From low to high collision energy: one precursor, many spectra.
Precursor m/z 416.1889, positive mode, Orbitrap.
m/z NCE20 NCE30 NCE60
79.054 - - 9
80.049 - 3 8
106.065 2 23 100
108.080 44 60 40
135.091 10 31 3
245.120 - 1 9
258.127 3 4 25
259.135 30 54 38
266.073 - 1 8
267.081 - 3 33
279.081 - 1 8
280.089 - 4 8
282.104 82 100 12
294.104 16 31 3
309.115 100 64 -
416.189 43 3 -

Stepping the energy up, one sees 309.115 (C19H18ClN2+) lose its lead to 106.065 (C7H8N+).
Question: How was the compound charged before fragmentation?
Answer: [M+H]+
Question: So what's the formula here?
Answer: C26H26ClN3
Question: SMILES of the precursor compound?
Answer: Cc1cncc(CN2CCC(=C3c4ccc(Cl)cc4CCc4cccnc43)CC2)c1
Question: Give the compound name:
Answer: Rupatadine
